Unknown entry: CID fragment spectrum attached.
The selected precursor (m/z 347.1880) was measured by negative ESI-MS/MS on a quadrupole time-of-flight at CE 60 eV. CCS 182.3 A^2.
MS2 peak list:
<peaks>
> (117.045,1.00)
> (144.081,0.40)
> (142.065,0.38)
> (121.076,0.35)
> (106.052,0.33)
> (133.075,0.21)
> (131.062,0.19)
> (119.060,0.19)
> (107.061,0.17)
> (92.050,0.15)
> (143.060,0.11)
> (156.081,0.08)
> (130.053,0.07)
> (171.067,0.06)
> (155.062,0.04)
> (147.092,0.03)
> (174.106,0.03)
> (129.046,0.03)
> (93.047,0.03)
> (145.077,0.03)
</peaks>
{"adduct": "[M-H]-", "fragments": "144.081 C10H10N-, 142.065 C10H8N-, 121.076 C7H9N2-, 117.045 C7H5N2-, 106.052 C6H6N2-", "formula": "C21H24N4O", "groups": "amide, aniline nitrogen, benzene ring, pyridine, indole, piperazine", "smiles": "c1[nH]c2c(C)cccc2c1CC(=O)N1CCN(c2cnccc2C)CC1"}
